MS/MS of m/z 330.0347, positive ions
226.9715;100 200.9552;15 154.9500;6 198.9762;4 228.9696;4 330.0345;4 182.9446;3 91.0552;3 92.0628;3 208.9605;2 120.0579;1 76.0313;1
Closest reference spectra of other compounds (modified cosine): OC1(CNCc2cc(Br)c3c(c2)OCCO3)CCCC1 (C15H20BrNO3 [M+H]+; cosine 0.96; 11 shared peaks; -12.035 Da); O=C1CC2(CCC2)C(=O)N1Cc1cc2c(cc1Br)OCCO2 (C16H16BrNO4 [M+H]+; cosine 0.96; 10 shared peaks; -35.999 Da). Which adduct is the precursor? [M+H]+. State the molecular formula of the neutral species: C13H16BrNO4. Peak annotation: 226.9715 C9H8BrO2+; 200.9552 C7H6BrO2+; 198.9762 C8H8BrO+; 182.9446 C7H4BrO+; 154.9500 C6H4Br+. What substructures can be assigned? carboxylic acid, tertiary amine, benzene ring, aryl bromide. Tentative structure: CN(CCC(=O)O)Cc1cc2c(cc1Br)OCCO2. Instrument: Bruker timsTOF Pro 2. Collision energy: 20/40/60 eV combined. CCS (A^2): 161.7.
